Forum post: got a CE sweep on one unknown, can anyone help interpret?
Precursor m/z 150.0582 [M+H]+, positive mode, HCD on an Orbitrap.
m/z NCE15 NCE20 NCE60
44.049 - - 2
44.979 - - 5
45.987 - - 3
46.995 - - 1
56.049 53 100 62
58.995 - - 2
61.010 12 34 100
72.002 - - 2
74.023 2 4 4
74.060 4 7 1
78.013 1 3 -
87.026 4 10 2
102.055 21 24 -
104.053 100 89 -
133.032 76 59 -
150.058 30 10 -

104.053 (C4H10NS+) rules the low-energy spectrum, and 61.010 (C2H5S+) rules the high-energy one.
Q: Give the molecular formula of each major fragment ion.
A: 133.032 C5H9O2S+; 104.053 C4H10NS+; 102.055 C4H8NO2+; 87.026 C4H7S+; 61.010 C2H5S+; 56.049 C3H6N+
Q: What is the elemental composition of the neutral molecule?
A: C5H11NO2S
Q: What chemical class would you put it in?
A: Carboxylic acids and derivatives / Amino acids, peptides, and analogues
Q: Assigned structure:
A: CSCCC(N)C(=O)O
Q: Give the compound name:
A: methionine
Q: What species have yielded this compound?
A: Caenorhabditis elegans, Homo sapiens, among others
